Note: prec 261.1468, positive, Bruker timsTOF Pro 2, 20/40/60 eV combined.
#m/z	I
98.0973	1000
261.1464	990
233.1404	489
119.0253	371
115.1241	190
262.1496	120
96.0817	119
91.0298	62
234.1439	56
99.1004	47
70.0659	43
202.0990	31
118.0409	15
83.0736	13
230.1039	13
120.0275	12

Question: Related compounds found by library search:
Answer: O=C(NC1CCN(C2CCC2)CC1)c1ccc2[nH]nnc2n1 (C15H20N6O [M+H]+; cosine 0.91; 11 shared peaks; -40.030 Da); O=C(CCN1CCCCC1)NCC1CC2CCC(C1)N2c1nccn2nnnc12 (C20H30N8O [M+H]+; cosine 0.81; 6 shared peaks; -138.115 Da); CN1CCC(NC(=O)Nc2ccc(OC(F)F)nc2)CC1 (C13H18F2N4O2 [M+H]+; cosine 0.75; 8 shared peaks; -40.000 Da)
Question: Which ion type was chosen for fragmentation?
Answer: [M+H]+
Question: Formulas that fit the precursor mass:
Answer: C11H21ClN4O (-3.3 ppm), C12H16N6O (+3.7 ppm), C17H18F2 (+7.2 ppm), C7H16F4N6 (+8.7 ppm); 14 CHNOPSFCl formulas within 10 ppm
Question: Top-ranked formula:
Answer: C12H16N6O
Question: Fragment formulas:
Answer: 115.1241 C6H15N2+; 98.0973 C6H12N+; 96.0817 C6H10N+; 70.0659 C4H8N+
Question: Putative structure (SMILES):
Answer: CN1CCC(NC(=O)c2ccc3[nH]nnc3n2)CC1
